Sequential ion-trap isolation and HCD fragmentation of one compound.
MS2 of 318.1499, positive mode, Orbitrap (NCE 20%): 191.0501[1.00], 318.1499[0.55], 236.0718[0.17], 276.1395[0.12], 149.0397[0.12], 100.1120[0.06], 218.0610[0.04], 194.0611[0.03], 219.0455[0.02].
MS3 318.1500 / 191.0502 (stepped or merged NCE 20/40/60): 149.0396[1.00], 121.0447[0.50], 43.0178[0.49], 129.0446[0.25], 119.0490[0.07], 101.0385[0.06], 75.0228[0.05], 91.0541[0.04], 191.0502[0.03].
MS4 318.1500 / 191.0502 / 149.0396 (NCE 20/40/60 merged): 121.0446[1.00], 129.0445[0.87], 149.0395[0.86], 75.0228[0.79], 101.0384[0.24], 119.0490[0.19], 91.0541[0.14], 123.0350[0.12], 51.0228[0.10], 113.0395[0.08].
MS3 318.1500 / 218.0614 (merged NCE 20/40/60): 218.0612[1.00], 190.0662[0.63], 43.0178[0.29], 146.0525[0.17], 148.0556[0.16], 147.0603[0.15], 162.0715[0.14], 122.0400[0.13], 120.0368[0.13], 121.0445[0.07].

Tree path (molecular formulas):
C18H21FNO3+, minus C7H13NO gives C11H8FO2+, minus C2H2O gives C9H6FO+
C18H21FNO3+, minus C6H12O gives C12H9FNO2+
1. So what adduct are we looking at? [M+H]+
2. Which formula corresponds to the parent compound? C18H20FNO3
3. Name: 4-acetyl-1-cyclohexyl-5-(4-fluorophenyl)-3-hydroxy-1,5-dihydro-2H-pyrrol-2-one
4. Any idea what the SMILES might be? CC(=O)C1=C(O)C(=O)N(C2CCCCC2)C1c1ccc(F)cc1
